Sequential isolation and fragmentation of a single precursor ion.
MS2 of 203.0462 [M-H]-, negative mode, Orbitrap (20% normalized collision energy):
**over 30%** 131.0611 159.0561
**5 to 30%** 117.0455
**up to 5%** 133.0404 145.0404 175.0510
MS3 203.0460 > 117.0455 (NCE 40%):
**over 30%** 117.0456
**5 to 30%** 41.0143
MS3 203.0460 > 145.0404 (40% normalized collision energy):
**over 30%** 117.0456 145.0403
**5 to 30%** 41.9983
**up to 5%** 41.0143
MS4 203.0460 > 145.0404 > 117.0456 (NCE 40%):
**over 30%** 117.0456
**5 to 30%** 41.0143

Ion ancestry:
C10H7N2O3- -(C3H2O3)-> C7H5N2-
C10H7N2O3- -(C2H2O2)-> C8H5N2O- -(CO)-> C7H5N2-
FORMULA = C10H8N2O3
SMILES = O=C(O)Cn1c(=O)cnc2ccccc21
